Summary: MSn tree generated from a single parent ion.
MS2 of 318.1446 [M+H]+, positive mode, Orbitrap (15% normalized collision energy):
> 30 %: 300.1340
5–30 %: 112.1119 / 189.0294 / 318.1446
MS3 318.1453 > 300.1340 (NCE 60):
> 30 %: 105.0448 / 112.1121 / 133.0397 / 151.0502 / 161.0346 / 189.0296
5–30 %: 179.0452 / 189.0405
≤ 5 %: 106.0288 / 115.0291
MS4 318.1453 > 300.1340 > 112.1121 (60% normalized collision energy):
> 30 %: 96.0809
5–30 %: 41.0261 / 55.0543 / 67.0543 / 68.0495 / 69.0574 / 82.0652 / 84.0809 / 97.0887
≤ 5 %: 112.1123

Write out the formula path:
C16H20N3O4+ -(H2O)-> C16H18N3O3+ -(C9H4N2O3)-> C7H14N+
1. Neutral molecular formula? C16H19N3O4
2. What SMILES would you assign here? CC(C)(O)C1CCCN1C(=O)c1ccc2[nH]c(=O)c(=O)[nH]c2c1
